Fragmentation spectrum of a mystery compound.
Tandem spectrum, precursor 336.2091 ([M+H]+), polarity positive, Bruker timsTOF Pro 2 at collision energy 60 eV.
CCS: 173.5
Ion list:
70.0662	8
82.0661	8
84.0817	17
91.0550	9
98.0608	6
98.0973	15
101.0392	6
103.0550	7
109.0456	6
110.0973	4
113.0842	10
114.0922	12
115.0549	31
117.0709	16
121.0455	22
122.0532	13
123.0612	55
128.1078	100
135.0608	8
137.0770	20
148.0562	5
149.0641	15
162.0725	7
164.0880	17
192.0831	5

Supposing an [M+H]+ ion, M works out to 336.2091 - 1.0073 = 335.2018 Da.
Of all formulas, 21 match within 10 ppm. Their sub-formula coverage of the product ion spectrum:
C18H26FN3O2 +2.7 ppm, 100%
C21H25N3O +6.1 ppm, 60%
C11H23F2N9O +7.3 ppm, 71%
C23H26FN -9.3 ppm, 70%
Assigned: C18H26FN3O2; ppm error +2.7; rings + double bonds 7.
Can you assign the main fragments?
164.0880 C10H11FN+, loss of C8H16N2O2
149.0641 C9H8FN+, loss of C9H19N2O2
128.1078 C7H14NO+, loss of C11H13FN2O
123.0612 C8H8F+, loss of C10H19N3O2
122.0532 C8H7F+, loss of C10H20N3O2
121.0455 C8H6F+, loss of C10H21N3O2
114.0922 C6H12NO+, loss of C12H15FN2O
98.0973 C6H12N+, loss of C12H15FN2O2
84.0817 C5H10N+, loss of C13H17FN2O2
So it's C1CNC(=O)C(c2ccc(F)cc2C)N1CCN1CCOC(C)C1, which fits C18H26FN3O2.
